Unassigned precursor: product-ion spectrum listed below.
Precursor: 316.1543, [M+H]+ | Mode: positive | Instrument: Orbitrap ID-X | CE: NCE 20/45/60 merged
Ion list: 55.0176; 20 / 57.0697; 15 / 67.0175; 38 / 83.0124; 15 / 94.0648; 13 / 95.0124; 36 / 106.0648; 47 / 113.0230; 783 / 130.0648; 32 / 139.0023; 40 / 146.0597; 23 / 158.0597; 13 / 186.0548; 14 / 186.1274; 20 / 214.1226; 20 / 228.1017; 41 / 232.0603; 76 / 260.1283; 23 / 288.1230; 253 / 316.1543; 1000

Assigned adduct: [M+H]+. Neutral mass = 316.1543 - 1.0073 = 315.1470 Da.
18 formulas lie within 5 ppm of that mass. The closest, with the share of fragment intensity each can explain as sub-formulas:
C18H21NO4 -0.1 ppm, 100%
C16H23F2NOS +0.6 ppm, 91%
C13H24F3NO2S -3.0 ppm, 77%
C12H22N5O3P +3.2 ppm, 74%
C15H22FNO5 -3.7 ppm, 84%
m/z 228.1017: C14H14NO2+ (C18H21NO4); unassigned (C16H23F2NOS).
Fragment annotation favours C18H21NO4, with a -0.1 ppm error and RDBE of 9.
The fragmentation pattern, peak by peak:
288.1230 C16H18NO4+, loss of ethylene (C2H4)
232.0603 C12H10NO4+, loss of C6H12
228.1017 C14H14NO2+, loss of C4H8O2
139.0023 C6H3O4+, loss of C12H19N
113.0230 C5H5O3+, loss of C13H17NO
106.0648 C7H8N+, loss of C11H14O4
67.0175 C4H3O+, loss of C14H19NO3
These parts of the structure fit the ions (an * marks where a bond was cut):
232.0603 *Oc1coc(C(=O)Nc2ccc(*)cc2)cc1=O
139.0023 *Oc1coc(C(*)=O)cc1=O
113.0230 *Oc1coc(*)cc1=O
106.0648 *Cc1ccc(N*)cc1
Taken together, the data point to c1(NC(=O)c2cc(=O)c(OCC)co2)ccc(CCCC)cc1 (C18H21NO4).
